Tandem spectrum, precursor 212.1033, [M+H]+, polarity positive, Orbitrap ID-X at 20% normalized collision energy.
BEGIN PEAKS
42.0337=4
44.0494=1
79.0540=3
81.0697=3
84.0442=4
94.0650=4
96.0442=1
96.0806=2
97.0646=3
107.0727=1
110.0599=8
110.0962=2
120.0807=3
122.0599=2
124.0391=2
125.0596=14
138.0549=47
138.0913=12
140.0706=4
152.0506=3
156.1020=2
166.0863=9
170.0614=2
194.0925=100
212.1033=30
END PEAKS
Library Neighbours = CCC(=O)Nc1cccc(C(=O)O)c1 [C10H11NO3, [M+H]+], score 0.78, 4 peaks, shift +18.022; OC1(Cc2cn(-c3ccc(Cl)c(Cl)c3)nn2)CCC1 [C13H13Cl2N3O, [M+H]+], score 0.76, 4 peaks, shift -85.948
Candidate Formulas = C9H13N3O3 (+1.6 ppm), C7H15F2N3S (+2.6 ppm), C6H14FN3O4 (-3.8 ppm)
Formula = C9H13N3O3
Smiles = Cn1cc(C2OCCCC2C(=O)O)nn1
